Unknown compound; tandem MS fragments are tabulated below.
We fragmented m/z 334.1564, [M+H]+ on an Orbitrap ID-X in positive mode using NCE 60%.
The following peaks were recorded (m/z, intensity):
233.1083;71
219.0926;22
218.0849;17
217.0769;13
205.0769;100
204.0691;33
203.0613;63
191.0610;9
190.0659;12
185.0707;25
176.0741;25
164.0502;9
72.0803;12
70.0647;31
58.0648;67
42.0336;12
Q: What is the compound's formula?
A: C17H20FN3O3
Q: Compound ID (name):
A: Pefloxacin
Q: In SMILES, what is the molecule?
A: CCn1cc(C(=O)O)c(=O)c2cc(F)c(N3CCN(C)CC3)cc21
